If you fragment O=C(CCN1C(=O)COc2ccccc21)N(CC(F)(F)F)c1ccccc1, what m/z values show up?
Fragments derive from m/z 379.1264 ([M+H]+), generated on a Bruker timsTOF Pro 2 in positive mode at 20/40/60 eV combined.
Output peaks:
[204.0662, 1000] C11H10NO3+ / [176.0694, 25] C10H10NO2+ / [162.0557, 683] / [150.0554, 42] C8H8NO2+ / [134.0606, 796] / [107.0497, 104] / [106.0658, 33] / [79.0550, 35] / [77.0393, 60]
CCS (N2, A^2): 182.2
